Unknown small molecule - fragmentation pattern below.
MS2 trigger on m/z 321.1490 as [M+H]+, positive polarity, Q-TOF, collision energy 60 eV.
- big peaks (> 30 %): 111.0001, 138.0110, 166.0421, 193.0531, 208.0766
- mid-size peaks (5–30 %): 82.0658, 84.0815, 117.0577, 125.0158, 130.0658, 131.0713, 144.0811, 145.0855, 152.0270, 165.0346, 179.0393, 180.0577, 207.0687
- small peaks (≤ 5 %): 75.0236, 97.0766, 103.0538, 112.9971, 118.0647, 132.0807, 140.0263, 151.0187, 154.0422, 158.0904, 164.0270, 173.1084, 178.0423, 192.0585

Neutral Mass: 320.1404
Precursor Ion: C16H22ClN4O+
Fragments: 207.0687 C11H12ClN2+, 193.0531 C10H10ClN2+, 166.0421 C9H9ClN+, 138.0110 C7H5ClN+, 111.0001 C6H4Cl+
Diagnostic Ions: 125.0158 = chlorobenzyl
Formula: C16H21ClN4O
Rdbe: 8
Groups: tertiary amine; aniline nitrogen; benzene ring; piperazine; aryl chloride
Smiles: CCc1nnc(CN2CCN(c3cccc(Cl)c3)CC2C)o1
